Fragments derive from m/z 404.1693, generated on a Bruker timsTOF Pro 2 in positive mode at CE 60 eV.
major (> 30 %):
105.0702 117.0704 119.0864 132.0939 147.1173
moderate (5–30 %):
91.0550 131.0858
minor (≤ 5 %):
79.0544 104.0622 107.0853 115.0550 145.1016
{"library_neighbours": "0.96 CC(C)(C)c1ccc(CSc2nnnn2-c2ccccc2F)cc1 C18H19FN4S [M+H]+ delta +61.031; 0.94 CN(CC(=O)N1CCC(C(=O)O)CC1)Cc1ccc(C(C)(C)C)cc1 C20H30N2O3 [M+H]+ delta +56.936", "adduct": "[M+H]+", "candidate_formulas": "C22H26FNO3S (+0.7 ppm), C14H31ClN3O6P (-4.7 ppm), C19H28Cl2FN3O (+6.6 ppm), C15H27F2NO9 (-8.3 ppm), C10H24F2N9O4P (-9.1 ppm); 113 CHNOPSFCl formulas within 10 ppm", "formula": "C22H26FNO3S", "groups": "amide, sulfone, benzene ring, aryl fluoride", "smiles": "CC(C)(C)c1ccc(CN(C(=O)c2ccccc2F)C2CCS(=O)(=O)C2)cc1"}
